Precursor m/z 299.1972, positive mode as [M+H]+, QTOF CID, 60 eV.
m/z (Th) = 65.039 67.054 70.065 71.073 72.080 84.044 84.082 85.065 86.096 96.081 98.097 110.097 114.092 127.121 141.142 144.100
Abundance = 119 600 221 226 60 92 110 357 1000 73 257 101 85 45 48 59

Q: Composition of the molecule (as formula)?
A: C15H26N2O4
Q: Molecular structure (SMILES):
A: CC1C(C)N(C(=O)COCC2CCCO2)C(C)C(=O)N1C
